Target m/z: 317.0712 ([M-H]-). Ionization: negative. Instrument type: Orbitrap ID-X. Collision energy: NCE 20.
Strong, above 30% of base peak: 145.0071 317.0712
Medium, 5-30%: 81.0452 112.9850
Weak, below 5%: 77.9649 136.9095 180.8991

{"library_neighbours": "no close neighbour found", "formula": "C14H14N4O3S", "fragments": "145.0071 C4H5N2O2S-; 81.0452 C4H5N2-", "groups": "sulfonamide; pyridine; furan; pyrazole", "smiles": "N(Cc1cccnc1-c1ccco1)S(=O)(=O)c1cnn(C)c1"}
